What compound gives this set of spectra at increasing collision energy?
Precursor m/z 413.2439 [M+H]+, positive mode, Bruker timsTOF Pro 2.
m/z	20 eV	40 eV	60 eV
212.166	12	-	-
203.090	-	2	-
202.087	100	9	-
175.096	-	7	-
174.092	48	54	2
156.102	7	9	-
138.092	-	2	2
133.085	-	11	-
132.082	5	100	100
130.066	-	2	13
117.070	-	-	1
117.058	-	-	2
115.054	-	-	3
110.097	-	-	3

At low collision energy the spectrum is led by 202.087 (C12H12NO2+); at high energy, 132.082 (C9H10N+) takes over.
- Assign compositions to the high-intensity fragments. 212.166 C12H22NO2+; 202.087 C12H12NO2+; 174.092 C11H12NO+; 132.082 C9H10N+; 130.066 C9H8N+
- what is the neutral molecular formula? C24H32N2O4
- Give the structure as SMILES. CC(=O)N1Cc2ccccc2CC1C(=O)N1CC2CCCC2(C(=O)OC(C)(C)C)C1
